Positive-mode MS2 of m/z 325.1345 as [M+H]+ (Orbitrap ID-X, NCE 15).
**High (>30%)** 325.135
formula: C19H17FN2O2
